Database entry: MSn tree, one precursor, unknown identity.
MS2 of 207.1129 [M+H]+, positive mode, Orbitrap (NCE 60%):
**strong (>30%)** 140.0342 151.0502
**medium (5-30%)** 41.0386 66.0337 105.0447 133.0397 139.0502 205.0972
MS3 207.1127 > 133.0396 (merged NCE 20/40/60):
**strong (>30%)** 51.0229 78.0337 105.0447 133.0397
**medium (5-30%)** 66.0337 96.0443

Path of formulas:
C11H15N2O2+ -(C4H10O)-> C7H5N2O+
1. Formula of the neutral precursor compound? C11H14N2O2
2. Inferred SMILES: CC1CCN(c2cc(C(=O)O)ccn2)C1
3. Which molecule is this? 2-(3-methylpyrrolidin-1-yl)pyridine-4-carboxylic acid
